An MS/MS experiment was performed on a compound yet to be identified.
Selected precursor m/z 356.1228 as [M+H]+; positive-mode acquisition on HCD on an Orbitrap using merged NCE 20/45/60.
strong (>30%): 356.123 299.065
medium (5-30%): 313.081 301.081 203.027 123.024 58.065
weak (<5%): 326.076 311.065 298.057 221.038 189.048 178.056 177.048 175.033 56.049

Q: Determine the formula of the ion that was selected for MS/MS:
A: C19H19FN3OS+
Q: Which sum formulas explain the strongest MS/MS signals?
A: 313.081 C17H14FN2OS+; 301.081 C16H14FN2OS+; 299.065 C16H12FN2OS+; 203.027 C10H7N2OS+; 175.033 C9H7N2S+; 123.024 C7H4FO+; 58.065 C3H8N+
Q: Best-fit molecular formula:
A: C19H18FN3OS
Q: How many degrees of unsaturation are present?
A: 12
Q: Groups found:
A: ketone, tertiary amine, aniline nitrogen, benzene ring, pyridine, thiophene, aryl fluoride
Q: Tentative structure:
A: C1c2cc3c(N)c(C(=O)c4ccc(F)cc4)sc3nc2CCN1CC
